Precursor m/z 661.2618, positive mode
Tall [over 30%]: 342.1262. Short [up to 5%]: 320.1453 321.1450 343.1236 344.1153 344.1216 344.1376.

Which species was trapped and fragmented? [2M+Na]+. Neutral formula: C16H21N3O2S. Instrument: Bruker timsTOF Pro 2. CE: 20 eV. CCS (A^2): 250.6.
